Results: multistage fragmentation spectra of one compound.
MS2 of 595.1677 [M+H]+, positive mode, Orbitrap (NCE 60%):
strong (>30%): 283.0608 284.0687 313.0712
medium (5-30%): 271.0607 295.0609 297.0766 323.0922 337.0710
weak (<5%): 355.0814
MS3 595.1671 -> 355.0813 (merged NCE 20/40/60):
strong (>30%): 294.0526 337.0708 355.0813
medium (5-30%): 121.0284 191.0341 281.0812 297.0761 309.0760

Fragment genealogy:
C27H31O15+ -(C8H16O8)-> C19H15O7+
1. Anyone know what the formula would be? C27H30O15
2. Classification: Flavonoids / Flavonoid glycosides
3. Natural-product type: Shikimates and Phenylpropanoids / Flavonoids / Flavones
4. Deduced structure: C(O)C1OC(c2c(O)c(C3OC(CO)C(O)C(O)C3O)c3oc(-c4ccc(O)cc4)cc(=O)c3c2O)C(O)C(O)C1O
5. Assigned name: Vicenin 2
